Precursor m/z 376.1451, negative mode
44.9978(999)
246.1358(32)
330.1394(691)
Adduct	[M+HCOO]-
Candidate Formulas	C10H20F3N5O4 (+0.5 ppm), C16H21N5OS (+0.7 ppm), C12H24ClF2N3O3 (-1.6 ppm), C14H26N3O2PS (-4.3 ppm); 23 CHNOPSFCl formulas within 5 ppm
Formula	C16H21N5OS
Fragments	330.1394 C16H20N5OS-; 246.1358 C12H16N5O-
Smiles	n1c(NCCNC(=O)c2cccs2)cc(N2CCCC2)nc1C
Instrument	Orbitrap ID-X
Collision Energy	NCE 15
